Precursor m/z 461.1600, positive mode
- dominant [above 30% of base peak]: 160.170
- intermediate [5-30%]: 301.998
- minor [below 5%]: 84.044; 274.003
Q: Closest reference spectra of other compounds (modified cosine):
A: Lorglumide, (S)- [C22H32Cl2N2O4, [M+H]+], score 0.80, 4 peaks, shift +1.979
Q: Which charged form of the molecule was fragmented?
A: [M+H]+
Q: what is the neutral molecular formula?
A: C21H30Cl2N2O5
Q: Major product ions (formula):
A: 301.998 C12H10Cl2NO4+; 274.003 C11H10Cl2NO3+; 160.170 C9H22NO+
Q: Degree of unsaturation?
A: 7
Q: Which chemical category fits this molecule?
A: Organic acids and derivatives > Carboxylic acids and derivatives > Amino acids, peptides, and analogues
Q: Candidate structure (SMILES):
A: CCCCCN(CCCOC)C(=O)C(CCC(=O)O)NC(=O)c1ccc(Cl)c(Cl)c1
Q: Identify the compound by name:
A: Loxiglumide
Q: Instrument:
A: Orbitrap ID-X
Q: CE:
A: NCE 15
